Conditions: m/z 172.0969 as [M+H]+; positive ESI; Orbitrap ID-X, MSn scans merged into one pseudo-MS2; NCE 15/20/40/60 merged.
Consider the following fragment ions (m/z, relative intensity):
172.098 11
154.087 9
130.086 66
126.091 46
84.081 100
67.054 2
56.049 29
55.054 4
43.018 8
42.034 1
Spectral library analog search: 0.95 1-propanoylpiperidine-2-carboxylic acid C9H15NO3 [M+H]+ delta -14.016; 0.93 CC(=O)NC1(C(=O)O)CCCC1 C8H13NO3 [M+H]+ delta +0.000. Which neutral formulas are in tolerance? C8H13NO3 (+0.5 ppm). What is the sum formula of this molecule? C8H13NO3. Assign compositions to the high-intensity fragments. 154.087 C8H12NO2+; 130.086 C6H12NO2+; 126.091 C7H12NO+; 84.081 C5H10N+; 56.049 C3H6N+; 55.054 C4H7+; 43.018 C2H3O+. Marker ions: 84.081 = tetrahydropyridinium (piperidine type). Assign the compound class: Carboxylic acids and derivatives. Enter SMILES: CC(=O)N1CCCCC1C(=O)O.
